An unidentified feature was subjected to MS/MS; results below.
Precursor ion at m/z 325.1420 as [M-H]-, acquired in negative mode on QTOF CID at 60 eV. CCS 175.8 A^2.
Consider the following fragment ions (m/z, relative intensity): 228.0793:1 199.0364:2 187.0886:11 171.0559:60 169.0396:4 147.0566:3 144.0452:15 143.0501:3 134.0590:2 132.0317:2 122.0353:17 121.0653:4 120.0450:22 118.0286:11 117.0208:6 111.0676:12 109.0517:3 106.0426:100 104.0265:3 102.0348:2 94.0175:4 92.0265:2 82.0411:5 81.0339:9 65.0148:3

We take [M-H]-, so the intact neutral weighs 325.1420 + 1.0073 = 326.1493 Da.
We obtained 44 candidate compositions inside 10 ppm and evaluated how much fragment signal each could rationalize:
C16H18N6O2 +0.5 ppm, 100%
C13H19FN6O3 -3.0 ppm, 98%
C11H19ClN10 +3.1 ppm, 98%
C14H17F3N6 +8.0 ppm, 100%
Spectrum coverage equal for C16H18N6O2 and C14H17F3N6. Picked C16H18N6O2, +0.5 ppm, RDBE 11.
Assign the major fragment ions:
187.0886 C11H11N2O-, loss of C5H6N4O
171.0559 C10H7N2O-, loss of C6H10N4O
122.0353 C5H4N3O-, loss of C11H13N3O
121.0653 C8H9O-, loss of C8H8N6O
111.0676 C4H7N4-, loss of C12H10N2O2
106.0426 C5H4N3-, loss of C11H13N3O2
82.0411 C3H4N3-, loss of C13H13N3O2
Suggested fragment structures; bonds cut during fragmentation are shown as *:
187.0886 *c1cnn(Cc2ccc(OC)cc2)c1
171.0559 *Oc1ccc(Cn2cc(*)cn2)cc1
122.0353 *N(C)C(=O)c1cnn(*)c1
121.0653 *Cc1ccc(OC)cc1
Match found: C16H18N6O2 / COc1ccc(Cn2cc(C(=O)N(C)Cc3nnc[nH]3)cn2)cc1
